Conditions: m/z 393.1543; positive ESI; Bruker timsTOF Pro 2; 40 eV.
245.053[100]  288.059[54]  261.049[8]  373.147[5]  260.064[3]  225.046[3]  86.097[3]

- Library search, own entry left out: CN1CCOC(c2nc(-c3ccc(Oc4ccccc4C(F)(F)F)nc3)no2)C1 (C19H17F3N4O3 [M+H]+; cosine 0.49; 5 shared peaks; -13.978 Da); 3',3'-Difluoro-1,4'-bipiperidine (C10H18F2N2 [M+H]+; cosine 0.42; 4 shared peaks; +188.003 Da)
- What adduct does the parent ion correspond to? [M+H]+
- Neutral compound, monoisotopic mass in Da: 392.1460
- Which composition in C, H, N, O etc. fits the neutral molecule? C19H19F3N4O2
- Parent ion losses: FH (hydrogen fluoride) to 373.147
- Proposed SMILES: CC(C)CC(N)c1nc(-c2ccc(Oc3ccccc3C(F)(F)F)nc2)no1
